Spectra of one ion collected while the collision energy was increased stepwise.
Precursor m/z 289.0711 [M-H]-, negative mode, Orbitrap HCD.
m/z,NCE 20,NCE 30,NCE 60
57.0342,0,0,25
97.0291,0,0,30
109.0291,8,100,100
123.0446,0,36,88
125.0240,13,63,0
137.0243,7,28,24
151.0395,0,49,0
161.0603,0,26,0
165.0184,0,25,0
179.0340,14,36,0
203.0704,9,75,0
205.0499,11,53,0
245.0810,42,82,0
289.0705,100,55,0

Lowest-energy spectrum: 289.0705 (C15H13O6-) on top. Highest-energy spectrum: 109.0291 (C6H5O2-) on top.
{"fragments": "245.0810 C14H13O4-; 203.0704 C12H11O3-; 179.0340 C9H7O4-; 165.0184 C8H5O4-; 151.0395 C8H7O3-; 137.0243 C7H5O3-; 125.0240 C6H5O3-; 123.0446 C7H7O2-", "formula": "C15H14O6", "class": "Flavonoids / Flavans", "smiles": "Oc1cc(O)c2c(c1)OC(c1ccc(O)c(O)c1)C(O)C2", "reported_from": "Camellia sinensis, Vitis vinifera, Malus pumila and others"}
